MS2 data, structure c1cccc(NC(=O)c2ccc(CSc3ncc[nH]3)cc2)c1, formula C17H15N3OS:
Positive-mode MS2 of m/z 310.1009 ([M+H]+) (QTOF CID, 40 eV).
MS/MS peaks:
s (above 30% of base peak): 90.0464 [C7H6+] 118.0417 182.0970 [C13H12N+]
m (5-30%): 89.0385 [C7H5+] 155.0862 167.0737 [C12H9N+] 210.0920 [C14H12NO+]
w (below 5%): 165.0704
